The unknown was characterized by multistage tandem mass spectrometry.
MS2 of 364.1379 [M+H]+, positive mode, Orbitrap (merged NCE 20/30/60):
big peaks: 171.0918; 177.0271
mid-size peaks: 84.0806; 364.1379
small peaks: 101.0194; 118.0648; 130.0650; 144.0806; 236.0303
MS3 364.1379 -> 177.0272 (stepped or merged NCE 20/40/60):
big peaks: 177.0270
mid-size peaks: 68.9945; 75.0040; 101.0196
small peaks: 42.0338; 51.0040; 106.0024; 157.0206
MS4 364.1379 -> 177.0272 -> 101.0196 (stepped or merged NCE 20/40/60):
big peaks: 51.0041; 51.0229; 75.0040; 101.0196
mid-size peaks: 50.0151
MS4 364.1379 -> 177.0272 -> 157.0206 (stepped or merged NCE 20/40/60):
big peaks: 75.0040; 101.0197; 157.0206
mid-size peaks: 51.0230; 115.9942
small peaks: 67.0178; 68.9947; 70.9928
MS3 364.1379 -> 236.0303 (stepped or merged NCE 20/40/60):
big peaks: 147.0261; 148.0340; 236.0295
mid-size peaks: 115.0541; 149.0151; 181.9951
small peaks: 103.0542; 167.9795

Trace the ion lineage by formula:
C17H17F3N5O+ -(C11H13N3)-> C6H4F3N2O+ -(FH)-> C6H3F2N2O+
FORMULA: C17H16F3N5O
SMILES: Cn1cc(C(=O)NCCc2ccn(-c3ccccc3)n2)c(C(F)(F)F)n1
